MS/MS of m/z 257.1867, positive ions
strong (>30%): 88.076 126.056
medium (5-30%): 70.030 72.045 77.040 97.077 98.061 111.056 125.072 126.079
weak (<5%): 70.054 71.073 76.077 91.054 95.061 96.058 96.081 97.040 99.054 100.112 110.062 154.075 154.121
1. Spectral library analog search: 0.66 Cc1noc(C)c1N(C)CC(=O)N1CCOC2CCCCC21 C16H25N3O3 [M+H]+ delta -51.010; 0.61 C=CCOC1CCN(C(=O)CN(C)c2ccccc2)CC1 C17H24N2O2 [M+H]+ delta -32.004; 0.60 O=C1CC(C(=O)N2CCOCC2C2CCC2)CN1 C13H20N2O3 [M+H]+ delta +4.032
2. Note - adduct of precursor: [M+H]+
3. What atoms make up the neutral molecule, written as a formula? C13H24N2O3
4. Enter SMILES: COCCN1CCC(=O)NC(CC(C)(C)C)C1=O
5. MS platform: Bruker timsTOF Pro 2
6. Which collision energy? 60 eV
7. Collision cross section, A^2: 240.6
